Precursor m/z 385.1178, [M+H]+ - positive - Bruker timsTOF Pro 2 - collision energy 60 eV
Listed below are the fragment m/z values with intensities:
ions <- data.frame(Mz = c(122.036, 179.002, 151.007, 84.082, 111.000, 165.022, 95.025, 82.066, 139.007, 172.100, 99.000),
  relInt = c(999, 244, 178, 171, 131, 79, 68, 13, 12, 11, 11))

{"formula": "C18H17ClN6O2", "smiles": "O=C(Nc1ccncn1)N1CCCC(c2nc(-c3ccc(Cl)cc3)no2)C1"}
